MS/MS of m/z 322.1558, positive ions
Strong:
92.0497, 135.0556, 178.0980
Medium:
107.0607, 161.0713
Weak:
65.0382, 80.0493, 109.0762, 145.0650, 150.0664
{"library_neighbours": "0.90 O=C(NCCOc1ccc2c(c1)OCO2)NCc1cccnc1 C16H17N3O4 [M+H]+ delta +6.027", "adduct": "[M+H]+", "candidate_formulas": "C8H22ClF2N7O2 (-2.0 ppm), C19H19N3O2 (+2.5 ppm), C11H20F5N3O2 (+3.0 ppm); 33 CHNOPSFCl formulas within 10 ppm", "formula": "C19H19N3O2", "fragments": "178.0980 C9H12N3O+, 161.0713 C9H9N2O+, 135.0556 C7H7N2O+, 107.0607 C6H7N2+, 92.0497 C6H6N+", "smiles": "O=C(NCCOc1ccc2ccccc2c1)NCc1cccnc1", "instrument": "Bruker timsTOF Pro 2", "collision_energy": "40 eV", "ccs": "167.1"}
